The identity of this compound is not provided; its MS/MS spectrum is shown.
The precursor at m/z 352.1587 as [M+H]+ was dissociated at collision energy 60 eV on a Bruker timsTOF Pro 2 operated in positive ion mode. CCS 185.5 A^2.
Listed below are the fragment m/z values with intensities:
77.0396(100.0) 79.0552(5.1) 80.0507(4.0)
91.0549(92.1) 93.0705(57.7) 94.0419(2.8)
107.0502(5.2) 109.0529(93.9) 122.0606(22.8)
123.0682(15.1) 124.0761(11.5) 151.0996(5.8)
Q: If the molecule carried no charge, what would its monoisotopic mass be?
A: 351.1504
Q: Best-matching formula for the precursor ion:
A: C18H26NO4S+
Q: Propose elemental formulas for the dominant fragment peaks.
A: 122.0606 C7H8NO+; 109.0529 C6H7NO+; 93.0705 C7H9+; 91.0549 C7H7+; 77.0396 C6H5+
Q: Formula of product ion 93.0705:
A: C7H9+
Q: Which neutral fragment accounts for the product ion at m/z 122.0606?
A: C11H18O3S
Q: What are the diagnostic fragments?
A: 77.0396 = phenyl
Q: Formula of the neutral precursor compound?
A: C18H25NO4S
Q: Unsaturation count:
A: 7
Q: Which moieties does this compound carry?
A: amide; benzene ring
Q: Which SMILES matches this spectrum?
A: CC(C)Oc1ccc(N(C)C(=O)C2CC23CCS(=O)(=O)CC3)cc1
